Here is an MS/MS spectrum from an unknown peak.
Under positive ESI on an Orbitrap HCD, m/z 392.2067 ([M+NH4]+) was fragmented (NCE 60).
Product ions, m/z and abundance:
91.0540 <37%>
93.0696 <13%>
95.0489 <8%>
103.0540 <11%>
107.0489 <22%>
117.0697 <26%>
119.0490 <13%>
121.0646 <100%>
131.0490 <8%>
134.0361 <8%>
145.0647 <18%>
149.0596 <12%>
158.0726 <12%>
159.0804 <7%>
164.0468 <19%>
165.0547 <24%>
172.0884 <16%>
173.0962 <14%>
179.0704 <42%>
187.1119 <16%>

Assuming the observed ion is [M+NH4]+, M is 392.2067 - 18.0338 = 374.1729 Da.
40 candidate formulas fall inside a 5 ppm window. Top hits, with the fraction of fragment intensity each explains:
C21H26O6 -0.2 ppm, 100%
C15H27N4O5P +2.6 ppm, 85%
C14H23FN6O5 +4.0 ppm, 85%
The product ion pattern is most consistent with C21H26O6 (mass error -0.2 ppm, RDBE 9).
Main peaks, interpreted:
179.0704 C10H11O3+, loss of C11H19NO3
172.0884 C12H12O+, loss of C9H18NO5
165.0547 C9H9O3+, loss of C12H21NO3
164.0468 C9H8O3+, loss of C12H22NO3
145.0647 C10H9O+, loss of C11H21NO5
121.0646 C8H9O+, loss of C13H21NO5
117.0697 C9H9+, loss of C12H21NO6
107.0489 C7H7O+, loss of C14H23NO5; hydroxybenzyl
91.0540 C7H7+, loss of C14H23NO6; benzyl/tropylium
Matched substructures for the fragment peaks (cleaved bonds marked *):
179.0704 *CCc1cc(OC)c2c(c1)OCO2
165.0547 *Cc1cc(OC)c2c(c1)OCO2
164.0468 *Cc1cc(OC)c2c(c1)OCO2
91.0540 *Cc1ccc(*)cc1
Answer: 1-[4-[2-(7-methoxy-1,3-benzodioxol-5-yl)ethyl]phenoxy]-3-methylbutane-2,3-diol; C21H26O6; c12c(OC)cc(CCc3ccc(OCC(O)C(C)(C)O)cc3)cc1OCO2
